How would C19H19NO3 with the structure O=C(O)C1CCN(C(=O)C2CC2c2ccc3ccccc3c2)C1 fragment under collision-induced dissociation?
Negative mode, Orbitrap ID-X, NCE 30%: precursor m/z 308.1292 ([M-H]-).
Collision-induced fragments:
abundant, 30-100% at m/z 41.9981 [CNO-],264.1386 [C18H18NO-],308.1288 [C19H18NO3-].
less abundant, 5-30% at m/z 167.0859 [C13H11-],210.0917 [C14H12NO-].
low abundance, 0-5% at m/z 68.0501 [C4H6N-],114.0556 [C5H8NO2-],169.0652.
